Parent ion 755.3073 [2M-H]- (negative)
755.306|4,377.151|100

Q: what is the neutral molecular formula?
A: C22H22N2O4
Q: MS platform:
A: Bruker timsTOF Pro 2
Q: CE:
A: 20 eV
Q: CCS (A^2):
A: 272.7
